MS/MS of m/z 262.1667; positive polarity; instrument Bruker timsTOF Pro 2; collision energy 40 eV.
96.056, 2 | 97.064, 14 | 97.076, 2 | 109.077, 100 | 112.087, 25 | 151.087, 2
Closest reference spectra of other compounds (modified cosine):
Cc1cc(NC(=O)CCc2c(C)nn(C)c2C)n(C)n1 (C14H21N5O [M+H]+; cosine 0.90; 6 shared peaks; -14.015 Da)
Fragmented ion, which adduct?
[M+H]+
Formula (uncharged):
C13H19N5O
Which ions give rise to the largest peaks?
112.087 C5H10N3+; 109.077 C6H9N2+
rdbe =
7
Structure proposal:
Cc1c(CCC(=O)N(C)c2ccn(C)n2)cnn1C
Identify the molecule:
3-(1,5-dimethyl-1H-pyrazol-4-yl)-N-methyl-N-(1-methyl-1H-pyrazol-3-yl)propanamide
